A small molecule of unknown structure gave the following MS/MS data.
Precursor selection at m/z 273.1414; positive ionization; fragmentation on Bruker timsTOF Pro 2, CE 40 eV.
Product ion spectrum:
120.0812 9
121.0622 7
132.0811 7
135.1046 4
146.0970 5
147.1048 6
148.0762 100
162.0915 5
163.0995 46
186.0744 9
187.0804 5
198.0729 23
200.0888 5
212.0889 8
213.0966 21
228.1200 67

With [M+H]+ as the ion type, we get M = 273.1414 - 1.0073 = 272.1341.
Tolerance 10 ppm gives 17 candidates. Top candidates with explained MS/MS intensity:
C13H18F2N2O2 +1.8 ppm, 95%
C6H15F3N8O +7.5 ppm, 75%
C8H21FN4O3S +8.4 ppm, 68%
Preferred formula C13H18F2N2O2 -- +1.8 ppm, RDBE 5, strongest fragment support.
Formulas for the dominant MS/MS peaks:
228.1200 C12H16F2NO+, loss of formamide (or NH3 + CO) (CH3NO)
213.0966 C11H13F2NO+, loss of C2H6NO
198.0729 C10H10F2NO+, loss of C3H9NO
163.0995 C10H13NO+, loss of C3H6F2NO
148.0762 C9H10NO+, loss of C4H9F2NO
Fragment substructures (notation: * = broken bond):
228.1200 *C(CC)Nc1ccc(C)c(OCC(F)F)c1
198.0729 *C(*)Nc1ccc(C)c(OCC(F)F)c1
163.0995 *Oc1cc(NC(*)CC)ccc1C
The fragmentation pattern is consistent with CCC(Nc1ccc(C)c(OCC(F)F)c1)C(N)=O, formula C13H18F2N2O2.
